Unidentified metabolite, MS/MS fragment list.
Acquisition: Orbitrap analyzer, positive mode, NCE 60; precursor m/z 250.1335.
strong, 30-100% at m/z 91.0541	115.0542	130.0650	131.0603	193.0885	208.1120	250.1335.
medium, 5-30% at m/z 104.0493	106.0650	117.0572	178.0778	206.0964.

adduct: [M+H]+
neutral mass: 249.1266
precursor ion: C16H16N3+
fragments: 193.0885 C14H11N+, 131.0603 C8H7N2+, 91.0541 C7H7+
diagnostic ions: 91.0541 = benzyl/tropylium
formula: C16H15N3
rdbe: 11
class: Dibenzazepines
groups: aniline nitrogen; guanidine; benzene ring
smiles: NC1=NCC2c3ccccc3Cc3ccccc3N12
name: epinastine
